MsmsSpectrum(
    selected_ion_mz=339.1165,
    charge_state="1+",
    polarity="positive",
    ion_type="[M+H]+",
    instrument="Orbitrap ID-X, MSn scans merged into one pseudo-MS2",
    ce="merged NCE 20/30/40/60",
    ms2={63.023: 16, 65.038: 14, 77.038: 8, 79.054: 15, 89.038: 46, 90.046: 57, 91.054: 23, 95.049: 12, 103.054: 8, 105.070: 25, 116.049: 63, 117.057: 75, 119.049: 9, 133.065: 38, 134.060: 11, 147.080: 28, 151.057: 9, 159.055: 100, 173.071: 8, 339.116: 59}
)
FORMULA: C19H18N2O2S
GROUPS: ketone; thioether; benzene ring
SMILES: Cc1ccc(C)c(C(=O)CSc2nnc(-c3ccccc3C)o2)c1
